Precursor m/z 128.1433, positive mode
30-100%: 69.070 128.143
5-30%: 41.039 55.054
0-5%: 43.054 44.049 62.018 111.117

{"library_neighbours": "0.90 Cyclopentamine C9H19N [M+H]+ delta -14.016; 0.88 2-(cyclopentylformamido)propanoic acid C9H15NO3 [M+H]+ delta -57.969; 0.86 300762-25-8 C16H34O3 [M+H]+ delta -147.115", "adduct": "[M+H-H2O]+", "neutral_mass": "145.1467", "formula": "C8H19NO", "fragments": "69.070 C5H9+; 55.054 C4H7+; 41.039 C3H5+", "class": "Organic oxygen compounds > Organooxygen compounds > Alcohols and polyols", "groups": "alcohol; primary amine", "smiles": "CC(N)CCCC(C)(C)O", "instrument": "Orbitrap ID-X", "collision_energy": "stepped or merged NCE 20/30/60"}
